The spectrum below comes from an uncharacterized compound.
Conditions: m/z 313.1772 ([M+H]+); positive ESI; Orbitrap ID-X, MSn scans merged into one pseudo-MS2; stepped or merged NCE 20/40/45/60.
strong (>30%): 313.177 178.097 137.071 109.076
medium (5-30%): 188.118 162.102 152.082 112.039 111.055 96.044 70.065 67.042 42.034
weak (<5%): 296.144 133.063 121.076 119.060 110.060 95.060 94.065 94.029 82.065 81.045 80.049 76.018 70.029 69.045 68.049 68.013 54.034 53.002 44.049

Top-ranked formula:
C16H20N6O
Which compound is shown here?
2-Cyclopropyl-4-[4-(6-methoxypyrimidin-4-yl)piperazin-1-yl]pyrimidine
Molecular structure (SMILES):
COc1cc(N2CCN(c3ccnc(C4CC4)n3)CC2)ncn1
